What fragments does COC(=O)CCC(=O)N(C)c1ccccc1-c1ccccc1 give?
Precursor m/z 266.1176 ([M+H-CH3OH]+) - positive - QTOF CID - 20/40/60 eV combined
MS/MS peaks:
strong (>30%): 167.074 [C12H9N+] 195.069 [C13H9NO+] 210.092 [C14H12NO+] 266.119 [C17H16NO2+]
medium (5-30%): 180.081 [C13H10N+] 184.112 [C13H14N+] 238.124 [C16H16NO+]
CCS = 156.0
